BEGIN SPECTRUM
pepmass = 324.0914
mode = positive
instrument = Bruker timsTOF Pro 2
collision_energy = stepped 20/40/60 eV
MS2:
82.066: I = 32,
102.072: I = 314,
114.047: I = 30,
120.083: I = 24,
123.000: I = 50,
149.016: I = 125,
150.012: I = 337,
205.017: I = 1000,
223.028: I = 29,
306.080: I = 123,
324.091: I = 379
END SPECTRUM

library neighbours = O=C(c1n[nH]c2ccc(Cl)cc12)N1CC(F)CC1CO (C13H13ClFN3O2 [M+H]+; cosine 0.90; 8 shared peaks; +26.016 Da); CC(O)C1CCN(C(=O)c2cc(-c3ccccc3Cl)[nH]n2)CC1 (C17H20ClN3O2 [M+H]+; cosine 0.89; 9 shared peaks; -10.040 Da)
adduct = [M+H]+
neutral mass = 323.0837
candidate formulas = C15H15ClFN3O2 (+1.4 ppm), C14H20Cl2FNO2 (-4.3 ppm), C13H19F2NO2S2 (+4.9 ppm), C12H15F2NO7 (+7.6 ppm); 63 CHNOPSFCl formulas within 10 ppm
formula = C15H15ClFN3O2
fragments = 306.080 C15H14ClFN3O+, 102.072 C5H9FN+, 82.066 C5H8N+
rdbe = 9
smiles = O=C(c1cc(-c2ccccc2Cl)[nH]n1)N1CC(F)CC1CO
